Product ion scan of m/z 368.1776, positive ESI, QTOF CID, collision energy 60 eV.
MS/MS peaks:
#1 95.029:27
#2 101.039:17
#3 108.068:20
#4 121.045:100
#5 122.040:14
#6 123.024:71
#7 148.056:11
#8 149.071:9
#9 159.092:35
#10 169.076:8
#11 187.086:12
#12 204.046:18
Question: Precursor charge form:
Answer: [M+H]+
Question: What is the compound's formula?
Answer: C21H22FN3O2
Question: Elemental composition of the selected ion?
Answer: C21H23FN3O2+
Question: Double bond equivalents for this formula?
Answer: 12
Question: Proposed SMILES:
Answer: O=C(Cc1coc(-c2ccc(F)cc2)n1)Nc1ccccc1N(C)C(C)C
